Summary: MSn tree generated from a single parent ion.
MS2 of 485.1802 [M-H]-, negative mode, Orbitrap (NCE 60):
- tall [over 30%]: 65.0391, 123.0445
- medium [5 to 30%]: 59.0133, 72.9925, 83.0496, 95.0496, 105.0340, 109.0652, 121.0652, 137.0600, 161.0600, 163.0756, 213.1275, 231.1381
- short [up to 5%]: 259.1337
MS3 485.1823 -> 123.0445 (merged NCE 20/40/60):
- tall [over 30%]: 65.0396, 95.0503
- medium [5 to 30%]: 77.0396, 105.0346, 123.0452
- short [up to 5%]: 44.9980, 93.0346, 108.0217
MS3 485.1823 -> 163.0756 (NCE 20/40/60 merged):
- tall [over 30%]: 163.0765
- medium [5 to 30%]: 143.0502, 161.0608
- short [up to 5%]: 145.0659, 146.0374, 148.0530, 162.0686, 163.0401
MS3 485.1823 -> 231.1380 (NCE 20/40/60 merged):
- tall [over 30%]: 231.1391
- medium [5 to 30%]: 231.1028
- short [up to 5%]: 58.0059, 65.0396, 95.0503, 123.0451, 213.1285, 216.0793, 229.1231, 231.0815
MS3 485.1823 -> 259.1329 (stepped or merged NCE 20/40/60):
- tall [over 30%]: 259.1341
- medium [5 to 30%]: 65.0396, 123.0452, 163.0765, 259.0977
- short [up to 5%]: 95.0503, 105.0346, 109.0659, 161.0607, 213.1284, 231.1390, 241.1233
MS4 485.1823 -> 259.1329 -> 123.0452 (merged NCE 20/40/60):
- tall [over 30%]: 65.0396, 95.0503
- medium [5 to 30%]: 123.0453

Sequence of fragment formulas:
C26H29O9- -(C19H22O7)-> C7H7O2-
C26H29O9- -(C16H18O7)-> C10H11O2-
C26H29O9- -(C11H10O7)-> C15H19O2-
C26H29O9- -(C10H10O6)-> C16H19O3- -(C9H12O)-> C7H7O2-
Formula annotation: C26H30O9. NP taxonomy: Terpenoids; Triterpenoids. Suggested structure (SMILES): CC1(C)OC2CC(=O)OCC23C1C(=O)C(O)C1(C)C3CCC2(C)C(c3ccoc3)OC(=O)C3OC321. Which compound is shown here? Rutaevin. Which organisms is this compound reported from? Tetradium glabrifolium, Tetradium ruticarpum, Fagaropsis glabra, Fagaropsis angolensis, among others.
